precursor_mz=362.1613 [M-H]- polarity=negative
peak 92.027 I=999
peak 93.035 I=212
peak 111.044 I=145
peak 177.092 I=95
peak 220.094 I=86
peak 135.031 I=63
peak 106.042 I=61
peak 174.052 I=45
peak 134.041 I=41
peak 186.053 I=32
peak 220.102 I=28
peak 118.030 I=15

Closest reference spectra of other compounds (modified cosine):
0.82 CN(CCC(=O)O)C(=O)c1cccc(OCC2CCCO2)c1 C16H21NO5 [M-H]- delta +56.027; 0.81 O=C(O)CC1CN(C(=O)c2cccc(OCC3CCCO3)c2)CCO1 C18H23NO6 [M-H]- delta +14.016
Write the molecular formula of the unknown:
C19H25NO6
Fragment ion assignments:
111.044 C6H7O2-, 93.035 C6H5O-, 92.027 C6H4O-
Structure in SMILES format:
O=C(O)CC1(NC(=O)c2ccc(OCC3CCCO3)cc2)CCOCC1
Instrument:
Bruker timsTOF Pro 2
CE:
60 eV
Collision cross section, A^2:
201.2
